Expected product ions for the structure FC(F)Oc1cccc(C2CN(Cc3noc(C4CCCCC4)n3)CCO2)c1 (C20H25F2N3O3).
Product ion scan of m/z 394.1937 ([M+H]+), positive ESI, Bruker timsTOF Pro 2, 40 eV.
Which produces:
+++ (> 30 %): 242.0988,212.0882
++ (5–30 %): 183.0620,171.0616,157.0464
+ (≤ 5 %): 240.0817,226.0689,197.0650,184.0590,144.0820,131.0496,117.0710,116.0494
